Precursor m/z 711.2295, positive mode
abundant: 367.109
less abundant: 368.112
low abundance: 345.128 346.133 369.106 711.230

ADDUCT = [2M+Na]+
FORMULA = C18H20N2O3S
PRECURSOR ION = C36H40N4NaO6S2+
INSTRUMENT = Bruker timsTOF Pro 2
COLLISION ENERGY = 20 eV
CCS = 242.0
